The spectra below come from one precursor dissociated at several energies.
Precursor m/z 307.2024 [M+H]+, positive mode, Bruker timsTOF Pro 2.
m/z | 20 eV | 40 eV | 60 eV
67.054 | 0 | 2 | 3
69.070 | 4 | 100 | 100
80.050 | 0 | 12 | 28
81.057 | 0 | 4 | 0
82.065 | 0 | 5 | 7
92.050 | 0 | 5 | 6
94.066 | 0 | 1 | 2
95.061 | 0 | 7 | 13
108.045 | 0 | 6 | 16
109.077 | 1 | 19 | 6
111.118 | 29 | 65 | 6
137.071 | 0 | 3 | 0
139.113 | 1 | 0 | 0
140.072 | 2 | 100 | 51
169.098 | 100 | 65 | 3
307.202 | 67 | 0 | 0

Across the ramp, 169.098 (C8H13N2O2+) is the base peak at the low end and 69.070 (C5H9+) at the high end.
1. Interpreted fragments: 169.098 C8H13N2O2+; 140.072 C7H10NO2+; 111.118 C8H15+; 109.077 C6H9N2+; 108.045 C6H6NO+; 95.061 C5H7N2+; 80.050 C5H6N+; 69.070 C5H9+
2. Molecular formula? C17H26N2O3
3. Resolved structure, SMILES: COCc1cc(C2CN(C(=O)C3CCCC(C)(C)C3)C2)no1
